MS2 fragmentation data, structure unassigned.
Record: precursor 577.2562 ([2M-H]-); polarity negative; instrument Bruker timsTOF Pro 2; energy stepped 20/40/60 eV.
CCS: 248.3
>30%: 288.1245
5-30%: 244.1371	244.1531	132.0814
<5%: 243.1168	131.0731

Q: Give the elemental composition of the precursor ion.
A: C32H37N2O8-
Q: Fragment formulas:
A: 288.1245 C16H18NO4-, 132.0814 C9H10N-
Q: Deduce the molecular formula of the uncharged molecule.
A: C16H19NO4
Q: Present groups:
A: carboxylic acid; amide; benzene ring
Q: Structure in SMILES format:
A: O=C(Nc1ccc(C2CC2C(=O)O)cc1)C1CCCOC1
Q: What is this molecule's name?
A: rac-(1R,2R)-2-[4-(oxane-3-amido)phenyl]cyclopropane-1-carboxylic acid
